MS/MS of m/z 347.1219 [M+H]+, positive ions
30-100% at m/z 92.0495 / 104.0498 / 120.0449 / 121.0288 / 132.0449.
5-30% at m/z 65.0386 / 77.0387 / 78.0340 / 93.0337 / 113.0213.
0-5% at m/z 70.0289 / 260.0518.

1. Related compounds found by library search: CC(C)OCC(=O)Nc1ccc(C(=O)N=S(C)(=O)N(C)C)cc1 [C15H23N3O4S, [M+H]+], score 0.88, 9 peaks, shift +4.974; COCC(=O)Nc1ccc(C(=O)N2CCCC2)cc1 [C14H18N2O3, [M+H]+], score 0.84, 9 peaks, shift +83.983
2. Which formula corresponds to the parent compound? C15H17F3N2O4
3. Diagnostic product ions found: 77.0387 = phenyl
4. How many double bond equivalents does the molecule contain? 7
5. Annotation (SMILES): O=C(COCC(F)(F)F)Nc1ccc(C(=O)N2CCOCC2)cc1
6. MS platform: Bruker timsTOF Pro 2
7. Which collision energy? 60 eV
8. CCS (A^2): 182.3
